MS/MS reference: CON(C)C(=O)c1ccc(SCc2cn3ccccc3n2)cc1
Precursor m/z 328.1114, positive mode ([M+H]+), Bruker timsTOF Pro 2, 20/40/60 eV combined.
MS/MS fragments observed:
(78.0342, 0.04)
(105.0454, 0.21)
(131.0610, 1.00)
(132.0687, 0.59)
(240.0728, 0.08)
(297.0936, 0.02)
(313.0886, 0.03)
(328.1123, 0.50)
CCS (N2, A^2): 172.7
